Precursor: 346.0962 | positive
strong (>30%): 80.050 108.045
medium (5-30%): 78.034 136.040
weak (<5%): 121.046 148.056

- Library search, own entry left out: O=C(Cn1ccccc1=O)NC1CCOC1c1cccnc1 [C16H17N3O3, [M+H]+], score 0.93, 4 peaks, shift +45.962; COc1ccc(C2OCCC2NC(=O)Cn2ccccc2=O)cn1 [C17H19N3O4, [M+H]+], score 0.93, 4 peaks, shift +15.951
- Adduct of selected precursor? [M+H]+
- Neutral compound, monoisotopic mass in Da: 345.0880
- Formulas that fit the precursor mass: C14H19NO7S (+2.0 ppm), C17H16ClN3O3 (+2.6 ppm), C17H16ClF4N (-5.3 ppm); 86 CHNOPSFCl formulas within 10 ppm
- Which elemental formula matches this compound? C17H16ClN3O3
- What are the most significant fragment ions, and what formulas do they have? 108.045 C6H6NO+; 80.050 C5H6N+; 78.034 C5H4N+
- Any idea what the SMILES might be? O=C(Cn1ccccc1=O)NC1CCN(c2cccc(Cl)c2)C1=O
- MS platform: Bruker timsTOF Pro 2
- Which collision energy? 60 eV
- Collision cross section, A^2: 254.2
